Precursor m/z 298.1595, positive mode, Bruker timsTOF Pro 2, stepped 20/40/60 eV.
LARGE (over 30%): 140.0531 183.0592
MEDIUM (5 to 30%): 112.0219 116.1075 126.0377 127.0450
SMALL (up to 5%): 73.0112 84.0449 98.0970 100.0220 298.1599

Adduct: [M+H]+
Formula: C14H23N3O2S
Smiles: Cc1cnc(C(C)CNC(=O)N2CC(C)OC(C)C2)s1
